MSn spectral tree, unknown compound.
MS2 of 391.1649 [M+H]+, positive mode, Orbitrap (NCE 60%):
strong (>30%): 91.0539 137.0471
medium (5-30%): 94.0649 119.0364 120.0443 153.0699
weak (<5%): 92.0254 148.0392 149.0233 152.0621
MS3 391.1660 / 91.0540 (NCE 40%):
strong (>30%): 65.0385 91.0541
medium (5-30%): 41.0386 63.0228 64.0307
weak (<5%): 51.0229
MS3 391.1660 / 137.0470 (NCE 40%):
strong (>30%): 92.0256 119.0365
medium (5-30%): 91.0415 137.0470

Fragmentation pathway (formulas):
C23H23N2O4+, minus C16H16N2O4 gives C7H7+
C23H23N2O4+, minus C16H16NO2 gives C7H7NO2+
formula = C23H22N2O4
smiles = CCOc1cc(C=NNc2ccccc2C(=O)O)ccc1OCc1ccccc1
